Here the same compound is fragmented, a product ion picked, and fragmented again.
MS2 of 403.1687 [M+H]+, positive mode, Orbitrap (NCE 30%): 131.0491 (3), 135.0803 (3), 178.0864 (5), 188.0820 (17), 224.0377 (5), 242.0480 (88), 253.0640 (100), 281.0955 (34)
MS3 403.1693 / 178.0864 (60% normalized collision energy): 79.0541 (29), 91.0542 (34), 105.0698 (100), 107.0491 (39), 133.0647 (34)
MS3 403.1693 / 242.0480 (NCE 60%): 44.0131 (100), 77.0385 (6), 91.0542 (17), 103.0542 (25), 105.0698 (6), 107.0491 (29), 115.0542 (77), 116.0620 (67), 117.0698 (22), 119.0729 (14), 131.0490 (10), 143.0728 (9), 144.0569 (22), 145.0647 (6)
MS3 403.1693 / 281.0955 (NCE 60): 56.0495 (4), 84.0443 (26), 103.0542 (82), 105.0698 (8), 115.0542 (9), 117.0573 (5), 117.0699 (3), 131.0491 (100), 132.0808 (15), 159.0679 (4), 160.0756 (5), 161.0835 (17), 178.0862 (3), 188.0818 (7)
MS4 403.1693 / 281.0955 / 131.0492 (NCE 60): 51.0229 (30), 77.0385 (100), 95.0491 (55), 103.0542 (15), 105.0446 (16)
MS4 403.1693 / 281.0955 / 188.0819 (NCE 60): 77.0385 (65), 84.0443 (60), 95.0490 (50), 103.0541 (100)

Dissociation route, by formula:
C21H27N2O4S+, minus C8H10O gives C13H17N2O3S+, minus C4H10N2O2S gives C9H7O+
Which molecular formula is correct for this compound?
C21H26N2O4S
Record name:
N-[3-(4-ethylphenoxy)propyl]-4-(5-oxopyrrolidin-3-yl)benzenesulfonamide
Which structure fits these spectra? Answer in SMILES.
c1cc(CC)ccc1OCCCNS(=O)(=O)c1ccc(C2CNC(=O)C2)cc1
